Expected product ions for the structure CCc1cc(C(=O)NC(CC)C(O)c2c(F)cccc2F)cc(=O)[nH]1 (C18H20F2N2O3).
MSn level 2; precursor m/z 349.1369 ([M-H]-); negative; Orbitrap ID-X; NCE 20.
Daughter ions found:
# Peak m/z	abundance [%]
235.108	100
113.020	14
166.050	8
329.130	5
